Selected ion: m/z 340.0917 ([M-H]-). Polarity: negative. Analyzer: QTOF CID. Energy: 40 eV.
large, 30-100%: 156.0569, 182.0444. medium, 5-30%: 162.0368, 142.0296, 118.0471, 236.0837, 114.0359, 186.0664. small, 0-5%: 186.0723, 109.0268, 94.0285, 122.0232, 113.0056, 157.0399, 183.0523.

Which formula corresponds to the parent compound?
C15H14F3N3O3
What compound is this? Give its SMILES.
O=C(O)C1CN(C(=O)Cc2cn3ccccc3n2)CC1C(F)(F)F
Which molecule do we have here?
(3S,4S)-1-(2-{imidazo[1,2-a]pyridin-2-yl}acetyl)-4-(trifluoromethyl)pyrrolidine-3-carboxylic acid
